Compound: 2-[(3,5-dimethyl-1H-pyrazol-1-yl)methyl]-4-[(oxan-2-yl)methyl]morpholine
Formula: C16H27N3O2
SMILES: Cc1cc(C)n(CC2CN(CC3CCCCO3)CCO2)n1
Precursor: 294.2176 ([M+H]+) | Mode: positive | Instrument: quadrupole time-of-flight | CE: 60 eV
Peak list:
(68.050, 3) C4H6N+
(77.039, 7) C6H5+
(79.055, 9) C6H7+
(80.050, 4) C5H6N+
(81.070, 8) C6H9+
(82.066, 6) C5H8N+
(93.057, 3) C6H7N+
(94.066, 9) C6H8N+
(95.061, 4) C5H7N2+
(97.077, 13) C5H9N2+
(108.081, 5) C7H10N+
(109.076, 66) C6H9N2+
(123.092, 11) C7H11N2+
(134.084, 2) C8H10N2+
(135.092, 64) C8H11N2+
(151.087, 4) C8H11N2O+
(153.103, 100) C8H13N2O+
CCS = 166.2
